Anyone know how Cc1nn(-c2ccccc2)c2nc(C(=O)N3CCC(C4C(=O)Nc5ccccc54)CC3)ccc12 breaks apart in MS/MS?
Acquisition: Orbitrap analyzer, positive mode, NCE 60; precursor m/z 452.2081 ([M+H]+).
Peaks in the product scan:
strong (>30%): 226.0976 [C13H12N3O+]
medium (5-30%): 167.0604 [C11H7N2+] 181.0762 [C12H9N2+] 193.0635 [C12H7N3+]
weak (<5%): 95.0491 [C6H7O+] 199.1229 [C13H15N2+] 82.0650 [C5H8N+] 208.0870 [C13H10N3+] 105.0446 145.0761
